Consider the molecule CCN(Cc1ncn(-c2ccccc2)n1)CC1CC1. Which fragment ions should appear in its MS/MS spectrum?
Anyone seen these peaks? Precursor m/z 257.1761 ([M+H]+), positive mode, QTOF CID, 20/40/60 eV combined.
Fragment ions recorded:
77.039	185
103.054	451
112.112	463
146.072	194
158.072	346
200.119	306
203.130	523
257.177	999
Ion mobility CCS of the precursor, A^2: 162.6
